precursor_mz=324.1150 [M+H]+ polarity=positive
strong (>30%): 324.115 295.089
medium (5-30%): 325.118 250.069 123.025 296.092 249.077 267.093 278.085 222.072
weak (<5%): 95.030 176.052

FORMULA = C18H14FN3O2
FRAGMENTS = 295.089 C17H12FN2O2+, 278.085 C17H11FN2O+, 267.093 C16H12FN2O+
SMILES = CN1C(=O)c2[nH]nc(-c3ccccc3O)c2C1c1ccc(F)cc1
INSTRUMENT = Bruker timsTOF Pro 2
COLLISION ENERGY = 20/40/60 eV combined
CCS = 171.7
